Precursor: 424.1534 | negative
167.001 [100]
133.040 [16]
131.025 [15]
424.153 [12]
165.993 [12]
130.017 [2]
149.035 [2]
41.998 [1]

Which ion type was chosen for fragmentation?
[M-H]-
State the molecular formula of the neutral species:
C22H24ClN5O2
Molecule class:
Organoheterocyclic compounds / Benzimidazoles
In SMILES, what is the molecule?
O=c1[nH]c2ccccc2n1CCCN1CCC(n2c(=O)[nH]c3cc(Cl)ccc32)CC1
What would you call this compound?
domperidone
Which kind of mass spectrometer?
Orbitrap ID-X, MSn scans merged into one pseudo-MS2
Which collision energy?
stepped or merged NCE 20/40/60
